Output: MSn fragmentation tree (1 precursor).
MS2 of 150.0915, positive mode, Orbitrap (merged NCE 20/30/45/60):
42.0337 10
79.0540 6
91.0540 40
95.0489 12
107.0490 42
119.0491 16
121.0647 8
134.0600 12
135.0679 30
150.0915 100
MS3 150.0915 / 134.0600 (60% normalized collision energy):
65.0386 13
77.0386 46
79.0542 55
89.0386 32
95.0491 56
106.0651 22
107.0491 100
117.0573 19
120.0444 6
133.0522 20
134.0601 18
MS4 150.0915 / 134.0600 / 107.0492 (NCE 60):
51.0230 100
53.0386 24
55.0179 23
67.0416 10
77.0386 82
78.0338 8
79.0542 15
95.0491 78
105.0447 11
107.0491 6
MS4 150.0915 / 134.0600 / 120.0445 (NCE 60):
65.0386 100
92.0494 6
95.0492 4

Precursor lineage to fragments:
C9H12NO+, minus CH4 gives C8H8NO+, minus CHN gives C7H7O+
C9H12NO+, minus CH4 gives C8H8NO+, minus CH2 gives C7H6NO+
Determine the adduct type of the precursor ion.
[M+H-H2O]+
What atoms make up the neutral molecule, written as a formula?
C9H13NO2
Which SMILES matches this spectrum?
CNCC(O)c1ccc(O)cc1
Identity:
(-)-Synephrine
